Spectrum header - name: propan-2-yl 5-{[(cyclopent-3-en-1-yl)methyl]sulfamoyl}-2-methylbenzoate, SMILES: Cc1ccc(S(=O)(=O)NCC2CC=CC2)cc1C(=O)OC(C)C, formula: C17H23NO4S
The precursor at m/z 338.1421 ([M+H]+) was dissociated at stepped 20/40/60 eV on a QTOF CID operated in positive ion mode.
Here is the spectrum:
msms = [(77.0389,42,"C6H5+"),(79.0546,43,"C6H7+"),(81.0703,34,"C6H9+"),(107.0494,8,"C7H7O+"),(135.0445,100,"C8H7O2+"),(177.0917,10,"C11H13O2+"),(199.0066,11,"C8H7O4S+"),(205.0976,12),(216.0333,13,"C8H10NO4S+"),(228.0332,17,"C9H10NO4S+"),(241.0534,48,"C11H13O4S+"),(258.0797,9,"C11H16NO4S+"),(270.0799,23,"C12H16NO4S+"),(296.0952,16,"C14H18NO4S+"),(338.1421,29,"C17H24NO4S+")]
Ion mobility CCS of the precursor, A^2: 180.8
